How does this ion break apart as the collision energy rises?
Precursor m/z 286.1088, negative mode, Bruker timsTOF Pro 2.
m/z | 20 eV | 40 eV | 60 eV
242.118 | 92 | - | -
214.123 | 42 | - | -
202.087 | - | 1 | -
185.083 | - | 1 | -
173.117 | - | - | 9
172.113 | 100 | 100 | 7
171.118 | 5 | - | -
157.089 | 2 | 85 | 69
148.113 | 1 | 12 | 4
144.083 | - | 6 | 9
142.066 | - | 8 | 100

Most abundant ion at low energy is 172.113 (C12H14N-); at high energy it is 142.066 (C10H8N-).
Determine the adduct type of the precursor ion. [M-H]-
Base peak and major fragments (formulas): 242.118 C15H16NO2-, 214.123 C14H16NO-, 172.113 C12H14N-, 157.089 C11H11N-, 148.113 C10H14N-, 142.066 C10H8N-
Which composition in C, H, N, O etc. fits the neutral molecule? C16H17NO4
Candidate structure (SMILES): CCc1ccc(CC)c(NC(=O)c2cc(C(=O)O)co2)c1
What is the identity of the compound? 5-[(2,5-diethylphenyl)carbamoyl]furan-3-carboxylic acid
